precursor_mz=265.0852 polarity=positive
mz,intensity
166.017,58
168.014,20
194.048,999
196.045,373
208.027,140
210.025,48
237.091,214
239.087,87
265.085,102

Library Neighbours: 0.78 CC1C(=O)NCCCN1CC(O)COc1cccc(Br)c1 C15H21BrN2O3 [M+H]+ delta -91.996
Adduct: [M+H]+
Candidate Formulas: C12H13ClN4O (+0.5 ppm), C15H14F2S (-1.9 ppm), C10H17FN2OS2 (+4.9 ppm), C6H15ClF2N4O3 (-8.1 ppm); 30 CHNOPSFCl formulas within 10 ppm
Formula: C12H13ClN4O
Smiles: CC1C(=O)NCCCN1c1ncc(C#N)cc1Cl
Instrument: Bruker timsTOF Pro 2
Collision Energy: 20 eV
Ccs: 157.7
